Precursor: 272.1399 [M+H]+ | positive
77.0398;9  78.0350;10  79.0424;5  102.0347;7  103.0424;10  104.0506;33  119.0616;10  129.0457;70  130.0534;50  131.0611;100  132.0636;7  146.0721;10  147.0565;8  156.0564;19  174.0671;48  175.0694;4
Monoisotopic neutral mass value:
271.1321
Formula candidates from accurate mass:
C8H17N9S (-0.5 ppm), C7H19ClFN7O (+1.0 ppm), C15H17N3O2 (+2.0 ppm), C10H23FNO4P (-8.3 ppm); 18 CHNOPSFCl formulas within 10 ppm
Best-fit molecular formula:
C15H17N3O2
Which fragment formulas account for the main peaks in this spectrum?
174.0671 C9H8N3O+; 131.0611 C8H7N2+; 130.0534 C8H6N2+; 129.0457 C8H5N2+; 104.0506 C7H6N+
Structure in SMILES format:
O=C(NC1CCC(O)CC1)c1cnc2cnccc2c1
Q: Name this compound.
N-[(1r,4r)-4-hydroxycyclohexyl]-1,7-naphthyridine-3-carboxamide
Instrument:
Bruker timsTOF Pro 2
Which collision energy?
60 eV
CCS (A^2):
175.2
